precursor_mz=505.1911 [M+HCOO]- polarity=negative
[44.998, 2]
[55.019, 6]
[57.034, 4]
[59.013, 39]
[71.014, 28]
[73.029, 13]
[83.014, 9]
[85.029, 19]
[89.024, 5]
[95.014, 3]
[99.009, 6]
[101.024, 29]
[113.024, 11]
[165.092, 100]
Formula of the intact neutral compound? C21H32O11
Structural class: Lipids and lipid-like molecules > Fatty Acyls > Fatty acyl glycosides
NP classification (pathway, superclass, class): Shikimates and Phenylpropanoids / Phenylethanoids (C6-C2) / Phenylethanoids
Structural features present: phenol, alcohol, glycoside, benzene ring
Assigned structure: OC1C(COC2OC(CO)C(O)C2O)OC(OC(C)CCc2ccc(O)cc2)C(O)C1O
Proper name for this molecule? 6''-Arabinosylrhododendrin
Top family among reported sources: Betulaceae
Which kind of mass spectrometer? Orbitrap ID-X
Which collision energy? 60% (normalized)
